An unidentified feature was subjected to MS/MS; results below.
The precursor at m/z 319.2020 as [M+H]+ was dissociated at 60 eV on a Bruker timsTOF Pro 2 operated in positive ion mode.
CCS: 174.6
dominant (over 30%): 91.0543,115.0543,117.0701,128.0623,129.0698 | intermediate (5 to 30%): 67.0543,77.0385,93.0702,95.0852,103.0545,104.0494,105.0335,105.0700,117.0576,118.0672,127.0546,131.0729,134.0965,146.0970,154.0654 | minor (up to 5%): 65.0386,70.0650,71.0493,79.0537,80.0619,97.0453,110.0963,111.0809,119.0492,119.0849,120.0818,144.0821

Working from [M+H]+: M = 319.2020 - 1.0073 = 318.1947 Da.
Only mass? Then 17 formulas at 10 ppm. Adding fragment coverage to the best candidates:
C18H26N2O3 +1.2 ppm, 95%
C12H27N6O2P +4.4 ppm, 51%
C11H23FN8O2 +6.0 ppm, 55%
C16H23FN6 -6.6 ppm, 94%
C14H22N8O +9.6 ppm, 96%
C14H22N8O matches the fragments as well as C18H26N2O3; still, the formula is C18H26N2O3 (+1.2 ppm, RDBE 7).
Peak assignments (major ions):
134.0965 C9H12N+, loss of C9H15NO3
129.0698 C10H9+, loss of C8H18N2O3
128.0623 C10H8+, loss of C8H19N2O3
127.0546 C10H7+, loss of C8H20N2O3
117.0701 C9H9+, loss of C9H18N2O3
115.0543 C9H7+, loss of C9H20N2O3
91.0543 C7H7+, loss of C11H20N2O3; benzyl/tropylium
It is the C18H26N2O3 compound drawn as C1(NC(=O)NCCC2CCCCO2)CCOC1c1ccccc1.
